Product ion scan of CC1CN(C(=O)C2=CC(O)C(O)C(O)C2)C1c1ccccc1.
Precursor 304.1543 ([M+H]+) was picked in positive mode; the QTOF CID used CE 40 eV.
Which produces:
over 30%: [80.0501, 83.0498, 91.0548, 96.0451, 98.0606, 108.0450, 122.0610, 126.0557]
Ion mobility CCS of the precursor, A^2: 243.7
